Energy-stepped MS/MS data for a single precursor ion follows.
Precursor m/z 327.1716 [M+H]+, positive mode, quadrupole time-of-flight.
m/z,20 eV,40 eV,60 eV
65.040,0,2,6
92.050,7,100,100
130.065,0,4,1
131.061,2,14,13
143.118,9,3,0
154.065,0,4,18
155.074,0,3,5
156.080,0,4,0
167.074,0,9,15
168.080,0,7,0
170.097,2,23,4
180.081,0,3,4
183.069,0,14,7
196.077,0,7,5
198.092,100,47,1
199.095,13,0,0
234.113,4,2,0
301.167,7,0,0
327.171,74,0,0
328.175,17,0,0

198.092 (C13H12NO+) dominates at low energy and 92.050 (C6H6N+) at high energy.
Which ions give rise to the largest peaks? 198.092 C13H12NO+, 183.069 C12H9NO+, 170.097 C12H12N+, 167.074 C12H9N+, 154.065 C11H8N+, 92.050 C6H6N+. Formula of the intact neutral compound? C19H22N2O3. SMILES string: O=C(O)C1CCN(Cc2ccccc2OCc2cccnc2)CC1.
